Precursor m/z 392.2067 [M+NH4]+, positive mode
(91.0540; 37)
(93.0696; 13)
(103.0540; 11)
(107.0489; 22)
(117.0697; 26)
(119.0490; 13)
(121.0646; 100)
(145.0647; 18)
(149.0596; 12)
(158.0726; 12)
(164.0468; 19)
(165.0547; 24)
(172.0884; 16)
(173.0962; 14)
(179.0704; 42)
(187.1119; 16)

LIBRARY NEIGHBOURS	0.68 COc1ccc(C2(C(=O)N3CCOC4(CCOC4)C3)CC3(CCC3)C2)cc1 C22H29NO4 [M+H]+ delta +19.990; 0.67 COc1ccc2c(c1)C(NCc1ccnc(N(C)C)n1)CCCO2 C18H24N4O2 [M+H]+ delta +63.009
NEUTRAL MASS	374.1729
FORMULA	C21H26O6
PRECURSOR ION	C21H30NO6+
SMILES	COc1cc(CCc2ccc(OCC(O)C(C)(C)O)cc2)cc2c1OCO2
INSTRUMENT	Orbitrap ID-X
COLLISION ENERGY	NCE 60
